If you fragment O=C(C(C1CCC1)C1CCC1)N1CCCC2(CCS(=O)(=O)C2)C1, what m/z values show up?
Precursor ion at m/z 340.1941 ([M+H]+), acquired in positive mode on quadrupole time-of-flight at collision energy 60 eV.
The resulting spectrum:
strong (>30%): 79.055 [C6H7+] 91.055 [C7H7+] 77.039 [C6H5+] 93.071 [C7H9+]
medium (5-30%): 81.071 [C6H9+] 105.071 [C8H9+] 107.086 [C8H11+] 136.076 [C8H10NO+] 150.092 [C9H12NO+] 122.097 [C8H12N+] 123.068 [C7H9NO+] 94.066 [C6H8N+] 96.082 [C6H10N+] 110.097 [C7H12N+] 108.082 [C7H10N+] 122.061 [C7H8NO+] 67.055 [C5H7+]
weak (<5%): 151.100 [C9H13NO+]
